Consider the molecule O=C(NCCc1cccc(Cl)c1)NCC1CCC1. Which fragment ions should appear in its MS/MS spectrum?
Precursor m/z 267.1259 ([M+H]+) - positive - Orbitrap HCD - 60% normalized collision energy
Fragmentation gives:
**dominant [>30%]** 103.054 139.031
**intermediate [5-30%]** 41.039 69.070 95.049
**minor [<5%]** 77.038 104.062
